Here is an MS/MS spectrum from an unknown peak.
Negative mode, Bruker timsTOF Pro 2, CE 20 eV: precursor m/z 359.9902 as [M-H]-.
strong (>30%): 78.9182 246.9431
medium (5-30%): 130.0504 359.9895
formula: C13H16BrNO4S
smiles: O=C(O)C1COCCN1C(=O)CCCc1ccc(Br)s1
